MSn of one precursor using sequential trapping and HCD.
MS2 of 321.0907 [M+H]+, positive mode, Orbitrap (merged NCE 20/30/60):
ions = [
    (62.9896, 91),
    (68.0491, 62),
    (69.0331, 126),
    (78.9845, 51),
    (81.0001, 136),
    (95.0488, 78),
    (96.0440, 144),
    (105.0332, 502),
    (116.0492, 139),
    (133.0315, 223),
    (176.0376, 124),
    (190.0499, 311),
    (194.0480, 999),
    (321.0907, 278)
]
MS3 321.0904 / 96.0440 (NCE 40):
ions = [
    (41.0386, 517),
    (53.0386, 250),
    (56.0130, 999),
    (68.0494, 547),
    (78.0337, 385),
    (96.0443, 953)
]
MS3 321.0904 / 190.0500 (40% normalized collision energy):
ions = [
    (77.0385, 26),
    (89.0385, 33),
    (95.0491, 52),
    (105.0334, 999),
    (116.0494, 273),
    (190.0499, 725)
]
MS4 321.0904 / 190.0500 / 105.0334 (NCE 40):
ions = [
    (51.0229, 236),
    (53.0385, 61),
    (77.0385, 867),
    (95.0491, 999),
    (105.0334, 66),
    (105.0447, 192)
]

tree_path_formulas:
C15H17N2O4S+, minus C10H11NO3S gives C5H6NO+
{"formula": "C15H16N2O4S", "smiles": "CS(=O)(=O)C1CCN(C(=O)c2cc(-c3ccccc3)on2)C1"}
